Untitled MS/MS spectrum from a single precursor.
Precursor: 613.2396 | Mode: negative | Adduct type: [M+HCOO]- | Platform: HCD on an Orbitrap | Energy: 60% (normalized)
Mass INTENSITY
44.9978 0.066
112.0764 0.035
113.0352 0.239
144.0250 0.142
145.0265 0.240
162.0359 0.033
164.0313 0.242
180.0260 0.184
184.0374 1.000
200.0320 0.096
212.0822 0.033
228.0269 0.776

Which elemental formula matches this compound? C29H31F3N6O3
Structural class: Benzoic acids and derivatives
Report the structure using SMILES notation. O=C(NCC(=O)N1CCC(NC2CCC(O)(c3ccc(-c4ncccn4)cn3)CC2)C1)c1cccc(C(F)(F)F)c1
